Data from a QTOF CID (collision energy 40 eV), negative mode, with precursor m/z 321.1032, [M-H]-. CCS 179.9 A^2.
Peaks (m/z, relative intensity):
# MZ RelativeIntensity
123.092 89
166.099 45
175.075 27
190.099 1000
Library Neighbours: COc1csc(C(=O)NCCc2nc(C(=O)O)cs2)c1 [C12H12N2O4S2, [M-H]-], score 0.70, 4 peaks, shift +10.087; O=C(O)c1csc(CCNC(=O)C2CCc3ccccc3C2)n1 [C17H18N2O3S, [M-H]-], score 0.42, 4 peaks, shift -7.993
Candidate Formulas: C14H18N4O3S (+1.6 ppm), C12H23N2O4PS (-3.5 ppm), C10H22F3N2O2PS (+4.1 ppm), C10H20ClN6O2P (+9.6 ppm); 62 CHNOPSFCl formulas within 10 ppm
Formula: C14H18N4O3S
Fragments: 166.099 C8H12N3O-; 123.092 C7H11N2-
Smiles: CC(C)c1cc(C(=O)NCCc2nc(C(=O)O)cs2)nn1C
